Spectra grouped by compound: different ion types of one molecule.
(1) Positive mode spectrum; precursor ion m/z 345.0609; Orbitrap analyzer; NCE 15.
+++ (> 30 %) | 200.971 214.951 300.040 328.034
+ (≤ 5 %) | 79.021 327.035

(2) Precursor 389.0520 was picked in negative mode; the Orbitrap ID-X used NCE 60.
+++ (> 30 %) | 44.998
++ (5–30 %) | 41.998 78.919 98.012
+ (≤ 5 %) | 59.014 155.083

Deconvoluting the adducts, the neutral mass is 344.0536 from 345.0609 as [M+H]+, 344.0538 from 389.0520 as [M+HCOO]-.
formula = C14H18BrFN2O2
fragments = from the [M+HCOO]- precursor, 98.012 C3H2N2O2-, 78.919 Br-, 41.998 CNO-
smiles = Cc1c(Br)cc(F)cc1C(=O)N(CC(N)=O)CC(C)C
